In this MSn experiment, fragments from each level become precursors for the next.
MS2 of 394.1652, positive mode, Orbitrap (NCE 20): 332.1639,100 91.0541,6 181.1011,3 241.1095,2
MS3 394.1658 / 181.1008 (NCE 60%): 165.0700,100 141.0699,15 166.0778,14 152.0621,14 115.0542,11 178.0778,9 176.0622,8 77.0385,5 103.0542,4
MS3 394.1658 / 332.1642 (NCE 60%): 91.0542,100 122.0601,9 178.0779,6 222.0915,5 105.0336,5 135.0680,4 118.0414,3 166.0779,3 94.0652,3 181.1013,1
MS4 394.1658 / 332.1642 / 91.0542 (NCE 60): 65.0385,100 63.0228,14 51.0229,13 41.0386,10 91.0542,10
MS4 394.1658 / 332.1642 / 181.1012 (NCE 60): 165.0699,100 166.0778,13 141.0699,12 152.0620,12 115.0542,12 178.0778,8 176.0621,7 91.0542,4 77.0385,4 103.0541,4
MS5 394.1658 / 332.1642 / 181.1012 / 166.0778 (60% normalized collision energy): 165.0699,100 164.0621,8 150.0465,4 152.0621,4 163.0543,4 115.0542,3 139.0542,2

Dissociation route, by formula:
C23H24NO5+, minus CH2O3 gives C22H22NO2+, minus C15H15NO2 gives C7H7+
Question: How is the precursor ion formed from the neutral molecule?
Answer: [M+H]+
Question: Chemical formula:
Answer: C23H23NO5
Question: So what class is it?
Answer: Carboxylic acids and derivatives / Amino acids, peptides, and analogues
Question: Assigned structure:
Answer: NC(C(=O)O)C(O)c1ccc(OCc2ccccc2)c(OCc2ccccc2)c1
